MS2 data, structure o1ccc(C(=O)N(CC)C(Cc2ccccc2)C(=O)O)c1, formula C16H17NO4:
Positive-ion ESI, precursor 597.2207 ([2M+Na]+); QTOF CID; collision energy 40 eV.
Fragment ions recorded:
310.1048:100 170.0949:37 148.1131:9 148.1079:7
